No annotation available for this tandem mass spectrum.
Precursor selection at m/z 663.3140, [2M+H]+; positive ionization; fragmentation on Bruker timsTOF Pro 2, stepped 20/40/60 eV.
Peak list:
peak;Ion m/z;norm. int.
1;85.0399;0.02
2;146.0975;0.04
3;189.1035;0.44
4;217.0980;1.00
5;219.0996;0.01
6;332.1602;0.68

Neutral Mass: 331.1532
Formula: C17H21N3O4
Rdbe: 9
Smiles: O=C(O)C1CCCN1C(=O)CN1CCC(c2ccccc2)NC1=O
